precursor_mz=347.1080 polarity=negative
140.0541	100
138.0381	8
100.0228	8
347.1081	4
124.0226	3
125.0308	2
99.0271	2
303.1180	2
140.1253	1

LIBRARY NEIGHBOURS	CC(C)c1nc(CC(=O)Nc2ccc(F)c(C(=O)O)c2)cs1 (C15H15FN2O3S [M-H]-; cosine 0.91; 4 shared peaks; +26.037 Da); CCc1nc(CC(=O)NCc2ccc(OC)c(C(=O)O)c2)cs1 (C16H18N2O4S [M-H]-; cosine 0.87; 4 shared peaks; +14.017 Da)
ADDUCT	[M-H]-
NEUTRAL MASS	348.1144
FORMULA	C17H20N2O4S
PRECURSOR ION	C17H19N2O4S-
FRAGMENTS	140.0541 C7H10NS-, 138.0381 C7H8NS-, 124.0226 C6H6NS-, 100.0228 C4H6NS-
GROUPS	carboxylic acid; amide; methoxy; benzene ring; thiazole
SMILES	COc1ccc(CNC(=O)Cc2csc(C(C)C)n2)cc1C(=O)O
INSTRUMENT	Bruker timsTOF Pro 2
COLLISION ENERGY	20/40/60 eV combined
CCS	180.7
